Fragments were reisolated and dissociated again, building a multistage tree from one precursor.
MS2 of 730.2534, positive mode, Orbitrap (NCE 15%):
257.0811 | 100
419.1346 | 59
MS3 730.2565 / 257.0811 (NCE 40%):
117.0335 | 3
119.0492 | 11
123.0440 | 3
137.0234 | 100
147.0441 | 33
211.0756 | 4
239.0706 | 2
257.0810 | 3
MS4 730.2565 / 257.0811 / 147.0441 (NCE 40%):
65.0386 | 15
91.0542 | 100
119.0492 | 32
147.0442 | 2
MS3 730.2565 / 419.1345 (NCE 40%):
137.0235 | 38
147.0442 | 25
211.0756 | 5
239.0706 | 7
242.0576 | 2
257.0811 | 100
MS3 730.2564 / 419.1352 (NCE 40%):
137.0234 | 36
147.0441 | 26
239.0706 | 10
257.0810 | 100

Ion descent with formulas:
C32H44NO18+, minus C17H31NO14 gives C15H13O4+, minus C6H6O2 gives C9H7O2+
C32H44NO18+, minus C11H21NO9 gives C21H23O9+
C32H44NO18+, minus C11H21NO9 gives C21H23O9+
Which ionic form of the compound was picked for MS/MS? [M+NH4]+. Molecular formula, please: C32H40O18. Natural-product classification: Shikimates and Phenylpropanoids; Flavonoids. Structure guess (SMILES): O=C1CC(c2ccc(OC3OC(CO)C(O)C(O)C3OC3OCC(O)(CO)C3O)cc2)Oc2cc(OC3OC(CO)C(O)C(O)C3O)ccc21. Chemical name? Glucoquiritin apioside.
